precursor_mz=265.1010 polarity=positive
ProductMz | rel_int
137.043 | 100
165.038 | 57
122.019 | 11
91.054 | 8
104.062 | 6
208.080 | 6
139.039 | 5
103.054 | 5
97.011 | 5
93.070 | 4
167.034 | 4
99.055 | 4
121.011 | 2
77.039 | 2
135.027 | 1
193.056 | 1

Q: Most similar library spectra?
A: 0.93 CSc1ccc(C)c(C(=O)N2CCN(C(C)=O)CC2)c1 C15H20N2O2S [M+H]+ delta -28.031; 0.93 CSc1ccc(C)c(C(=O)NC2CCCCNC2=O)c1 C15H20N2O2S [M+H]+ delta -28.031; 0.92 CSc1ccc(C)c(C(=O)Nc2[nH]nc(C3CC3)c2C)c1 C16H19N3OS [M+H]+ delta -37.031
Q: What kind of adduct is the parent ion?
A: [M+H]+
Q: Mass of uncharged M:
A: 264.0932
Q: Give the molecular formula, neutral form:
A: C13H16N2O2S
Q: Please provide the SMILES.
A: CSc1ccc(C)c(C(=O)N2CCNC(=O)C2)c1
Q: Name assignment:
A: 4-[2-methyl-5-(methylsulfanyl)benzoyl]piperazin-2-one
Q: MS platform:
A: Bruker timsTOF Pro 2
Q: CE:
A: 40 eV
Q: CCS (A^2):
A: 162.2
